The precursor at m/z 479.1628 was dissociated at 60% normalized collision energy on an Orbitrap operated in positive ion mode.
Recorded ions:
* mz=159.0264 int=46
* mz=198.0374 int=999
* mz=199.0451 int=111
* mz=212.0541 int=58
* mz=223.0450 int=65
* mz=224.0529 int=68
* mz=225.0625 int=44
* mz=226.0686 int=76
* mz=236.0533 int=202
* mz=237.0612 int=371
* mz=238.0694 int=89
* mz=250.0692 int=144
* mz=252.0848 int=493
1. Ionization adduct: [M]+
2. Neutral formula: C30H27N2S2+
3. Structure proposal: CCN1C(=CC(C)=Cc2sc3ccc4ccccc4c3[n+]2CC)Sc2ccc3ccccc3c21
